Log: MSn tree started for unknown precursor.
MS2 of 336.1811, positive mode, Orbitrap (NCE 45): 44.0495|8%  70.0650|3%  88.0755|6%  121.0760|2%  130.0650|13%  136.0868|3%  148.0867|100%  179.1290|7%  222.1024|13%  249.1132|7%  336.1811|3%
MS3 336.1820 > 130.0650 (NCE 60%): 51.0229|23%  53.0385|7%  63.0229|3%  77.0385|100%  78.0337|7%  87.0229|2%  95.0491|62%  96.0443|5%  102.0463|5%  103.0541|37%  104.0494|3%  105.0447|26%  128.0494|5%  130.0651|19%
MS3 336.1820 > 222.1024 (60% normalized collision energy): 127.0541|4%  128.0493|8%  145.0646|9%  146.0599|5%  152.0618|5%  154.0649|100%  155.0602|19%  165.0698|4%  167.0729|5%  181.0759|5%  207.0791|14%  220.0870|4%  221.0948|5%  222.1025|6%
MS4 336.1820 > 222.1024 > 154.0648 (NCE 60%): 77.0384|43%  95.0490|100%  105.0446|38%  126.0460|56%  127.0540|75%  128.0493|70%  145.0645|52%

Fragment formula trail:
C19H22N5O+ -(C10H14N4O)-> C9H8N+
C19H22N5O+ -(C5H10N2O)-> C14H12N3+
1. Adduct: [M+H]+
2. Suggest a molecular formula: C19H21N5O
3. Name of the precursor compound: 2-(1H-indol-3-yl)-N-methyl-N-[1-(6-methylpyridazin-3-yl)azetidin-3-yl]acetamide
4. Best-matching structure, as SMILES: Cc1ccc(N2CC(N(C)C(=O)Cc3c[nH]c4ccccc34)C2)nn1
